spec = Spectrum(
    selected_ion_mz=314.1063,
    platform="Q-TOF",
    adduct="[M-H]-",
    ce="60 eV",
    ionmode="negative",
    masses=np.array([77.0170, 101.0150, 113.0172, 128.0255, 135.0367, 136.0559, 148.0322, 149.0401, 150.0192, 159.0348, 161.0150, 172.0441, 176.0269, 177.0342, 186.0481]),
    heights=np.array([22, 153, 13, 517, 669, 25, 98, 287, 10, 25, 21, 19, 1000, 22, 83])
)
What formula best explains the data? C15H14FN5O2
Annotated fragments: 186.0481 C10H5FN3-, 148.0322 C7H3FN3-
Annotated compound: N-{3-fluoro-4-[1-(propan-2-yl)-1H-1,2,3,4-tetrazol-5-yl]phenyl}furan-3-carboxamide
Which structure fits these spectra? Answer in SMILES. CC(C)n1nnnc1-c1ccc(NC(=O)c2ccoc2)cc1F
